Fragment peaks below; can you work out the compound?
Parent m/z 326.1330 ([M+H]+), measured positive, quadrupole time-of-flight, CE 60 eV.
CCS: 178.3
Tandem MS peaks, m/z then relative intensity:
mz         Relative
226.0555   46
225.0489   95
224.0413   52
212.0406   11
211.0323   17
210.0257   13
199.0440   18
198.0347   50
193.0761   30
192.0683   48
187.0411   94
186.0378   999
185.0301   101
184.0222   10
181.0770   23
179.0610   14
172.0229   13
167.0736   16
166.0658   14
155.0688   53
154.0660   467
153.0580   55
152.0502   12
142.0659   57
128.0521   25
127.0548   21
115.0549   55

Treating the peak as [M+H]+ leaves a neutral of 326.1330 - 1.0073 = 325.1257 Da.
10 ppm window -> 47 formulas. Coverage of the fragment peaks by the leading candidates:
C15H20FN3O2S -0.9 ppm, 92%
C13H14F3N7 -1.7 ppm, 92%
C18H19N3OS +2.6 ppm, 96%
C8H17F2N9OS +3.8 ppm, 94%
C11H16FN9S +7.3 ppm, 96%
Both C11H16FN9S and C18H19N3OS rationalize the MS/MS pattern to the same extent, and the correct formula is C18H19N3OS (+2.6 ppm, RDBE 11).
Fragment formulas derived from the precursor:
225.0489 C13H9N2S+, loss of C5H11NO
224.0413 C13H8N2S+, loss of C5H12NO
154.0660 C11H8N+, loss of C7H12N2OS
153.0580 C11H7N+, loss of C7H13N2OS
142.0659 C10H8N+, loss of C8H12N2OS
115.0549 C9H7+, loss of C9H13N3OS
The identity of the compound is CC(C)OCc1nc(-c2cn(CCC#N)c3ccccc23)cs1, formula C18H19N3OS.
